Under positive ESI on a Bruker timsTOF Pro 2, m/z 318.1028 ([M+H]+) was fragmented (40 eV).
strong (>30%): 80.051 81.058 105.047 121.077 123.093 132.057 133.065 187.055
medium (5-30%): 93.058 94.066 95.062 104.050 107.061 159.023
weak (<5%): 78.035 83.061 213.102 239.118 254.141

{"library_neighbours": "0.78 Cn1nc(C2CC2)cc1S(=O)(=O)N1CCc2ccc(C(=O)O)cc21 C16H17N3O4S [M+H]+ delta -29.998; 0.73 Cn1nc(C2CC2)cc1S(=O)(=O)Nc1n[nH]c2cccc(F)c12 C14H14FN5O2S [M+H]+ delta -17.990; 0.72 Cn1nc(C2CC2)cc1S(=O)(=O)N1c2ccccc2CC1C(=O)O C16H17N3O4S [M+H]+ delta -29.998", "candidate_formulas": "C14H15N5O2S (+2.8 ppm), C11H19N5O2S2 (-7.9 ppm), C10H19Cl2F2N5 (-9.6 ppm); 57 CHNOPSFCl formulas within 10 ppm", "formula": "C14H15N5O2S", "groups": "aniline nitrogen; sulfonamide; benzene ring; pyrazole", "smiles": "c1(S(=O)(=O)Nc2cccc3[nH]ncc23)cc(C2CC2)nn1C"}
